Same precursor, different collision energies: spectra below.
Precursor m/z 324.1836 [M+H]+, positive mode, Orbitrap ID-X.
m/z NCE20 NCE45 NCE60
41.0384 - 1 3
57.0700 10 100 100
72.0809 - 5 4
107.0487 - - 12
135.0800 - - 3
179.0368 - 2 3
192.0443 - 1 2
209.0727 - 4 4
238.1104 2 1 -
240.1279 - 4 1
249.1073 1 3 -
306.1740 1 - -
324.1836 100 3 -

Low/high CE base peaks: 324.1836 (C17H27ClN3O+) / 57.0700 (C4H9+).
- What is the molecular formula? C17H26ClN3O
- 2D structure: N1(c2c(Cl)cccc2NC(=O)C(C)(C)C)CCN(CC)CC1
